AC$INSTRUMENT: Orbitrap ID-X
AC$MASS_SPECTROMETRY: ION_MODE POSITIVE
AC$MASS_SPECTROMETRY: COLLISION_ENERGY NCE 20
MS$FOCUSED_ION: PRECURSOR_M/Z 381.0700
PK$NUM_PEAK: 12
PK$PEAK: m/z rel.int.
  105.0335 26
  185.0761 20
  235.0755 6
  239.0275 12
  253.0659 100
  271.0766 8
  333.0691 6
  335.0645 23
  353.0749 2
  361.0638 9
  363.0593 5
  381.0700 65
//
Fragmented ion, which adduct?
[M+H]+
From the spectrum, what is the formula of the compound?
C20H13FN2O3S
Annotation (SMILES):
c1ccc(C(O)=C2C(=O)C(=O)N(c3nccs3)C2c2ccccc2F)cc1
